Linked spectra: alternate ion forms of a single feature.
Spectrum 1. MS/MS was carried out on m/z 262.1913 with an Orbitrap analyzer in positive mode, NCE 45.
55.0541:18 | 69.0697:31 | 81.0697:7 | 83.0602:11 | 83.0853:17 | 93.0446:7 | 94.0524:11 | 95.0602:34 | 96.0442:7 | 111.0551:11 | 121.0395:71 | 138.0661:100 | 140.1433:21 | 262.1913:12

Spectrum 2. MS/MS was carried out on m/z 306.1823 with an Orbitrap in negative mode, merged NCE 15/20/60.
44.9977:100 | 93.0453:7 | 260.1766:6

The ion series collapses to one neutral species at 261.1840 from 262.1913 as [M+H]+, 261.1841 from 306.1823 as [M+HCOO]-.
{"formula": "C15H23N3O", "fragments": "from the [M+HCOO]- precursor, 260.1766 C15H22N3O-; 93.0453 C5H5N2-", "name": "N-(1-cyclohexylpropyl)-2-(pyrimidin-5-yl)acetamide", "smiles": "CCC(NC(=O)Cc1cncnc1)C1CCCCC1"}
